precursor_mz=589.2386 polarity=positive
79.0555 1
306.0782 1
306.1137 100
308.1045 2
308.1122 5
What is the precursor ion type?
[2M+Na]+
Monoisotopic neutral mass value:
283.1242
Give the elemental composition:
C14H21NO3S
What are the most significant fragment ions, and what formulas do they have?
306.1137 C14H21NNaO3S+
Can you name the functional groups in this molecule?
amide, sulfone, benzene ring
SMILES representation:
Cc1ccc(S(=O)(=O)CC(=O)NCC(C)C)cc1C
Instrument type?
Bruker timsTOF Pro 2
Which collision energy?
60 eV
Collision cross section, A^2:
250.4
